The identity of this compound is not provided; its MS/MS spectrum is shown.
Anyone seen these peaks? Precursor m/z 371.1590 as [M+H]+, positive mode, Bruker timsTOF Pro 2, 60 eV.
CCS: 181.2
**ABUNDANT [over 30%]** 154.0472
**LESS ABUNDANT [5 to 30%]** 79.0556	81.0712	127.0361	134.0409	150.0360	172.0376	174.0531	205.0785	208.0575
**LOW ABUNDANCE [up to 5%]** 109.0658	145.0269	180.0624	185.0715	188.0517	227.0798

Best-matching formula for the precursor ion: C18H22F3N2O3+
Assign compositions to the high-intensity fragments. 185.0715 C11H9N2O+; 180.0624 C10H8F2N+; 174.0531 C8H7F3N+; 172.0376 C8H5F3N+; 81.0712 C6H9+
m/z 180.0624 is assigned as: C10H8F2N+
Neutral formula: C18H21F3N2O3
Substructure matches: amide, lactam, alcohol, benzene ring, trifluoromethyl
Molecular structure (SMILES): O=C(CC1(O)CCCC1)NC1CCN(c2ccccc2C(F)(F)F)C1=O
